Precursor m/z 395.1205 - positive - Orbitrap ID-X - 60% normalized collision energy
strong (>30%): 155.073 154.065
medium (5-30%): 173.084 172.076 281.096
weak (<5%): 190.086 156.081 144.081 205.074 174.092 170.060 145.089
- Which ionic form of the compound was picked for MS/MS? [M+H]+
- Chemical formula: C17H22N4O3S2
- What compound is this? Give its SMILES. C1CCCN1c1ccc(S(=O)(=O)N(C)C)cc1C(=O)Nc1ncc(C)s1
